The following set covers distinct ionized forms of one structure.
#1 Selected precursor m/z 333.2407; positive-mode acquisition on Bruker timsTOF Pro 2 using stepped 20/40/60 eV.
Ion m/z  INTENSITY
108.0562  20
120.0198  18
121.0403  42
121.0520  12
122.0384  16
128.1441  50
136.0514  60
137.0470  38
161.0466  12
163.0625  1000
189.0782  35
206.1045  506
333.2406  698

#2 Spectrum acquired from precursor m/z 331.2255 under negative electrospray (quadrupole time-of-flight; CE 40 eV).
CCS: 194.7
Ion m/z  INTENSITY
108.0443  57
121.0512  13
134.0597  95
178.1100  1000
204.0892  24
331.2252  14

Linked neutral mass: 332.2334 from 333.2407 as [M+H]+, 332.2328 from 331.2255 as [M-H]-
Question: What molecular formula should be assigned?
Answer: C17H28N6O
Question: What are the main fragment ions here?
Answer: from the [M+H]+ precursor, 206.1045 C9H12N5O+; 163.0625 C7H7N4O+; 137.0470 C5H5N4O+; 136.0514 C6H6N3O+; 128.1441 C8H18N+
Question: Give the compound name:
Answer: 1-[2-(piperazin-1-yl)pyrimidin-5-yl]-3-[(2,2,3,3-tetramethylcyclopropyl)methyl]urea
Question: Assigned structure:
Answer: CC1(C)C(CNC(=O)Nc2cnc(N3CCNCC3)nc2)C1(C)C
